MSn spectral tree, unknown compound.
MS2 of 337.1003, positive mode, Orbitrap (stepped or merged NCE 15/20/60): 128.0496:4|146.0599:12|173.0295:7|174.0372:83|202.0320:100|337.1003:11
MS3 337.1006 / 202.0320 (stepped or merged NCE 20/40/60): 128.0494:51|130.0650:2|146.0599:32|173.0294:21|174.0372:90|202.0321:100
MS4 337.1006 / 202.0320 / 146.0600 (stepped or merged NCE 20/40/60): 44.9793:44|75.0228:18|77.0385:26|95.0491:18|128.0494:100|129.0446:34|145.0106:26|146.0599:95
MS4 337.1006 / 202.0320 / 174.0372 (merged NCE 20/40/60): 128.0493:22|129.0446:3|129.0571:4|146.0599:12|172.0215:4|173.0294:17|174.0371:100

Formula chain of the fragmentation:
C19H17N2O2S+, minus C8H9NO gives C11H8NOS+, minus C2S gives C9H8NO+
C19H17N2O2S+, minus C8H9NO gives C11H8NOS+, minus CO gives C10H8NS+
1. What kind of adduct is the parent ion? [M+H]+
2. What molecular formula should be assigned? C19H16N2O2S
3. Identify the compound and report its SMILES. n1ccc2ccccc2c1SCC(=O)Nc1ccc(C(C)=O)cc1
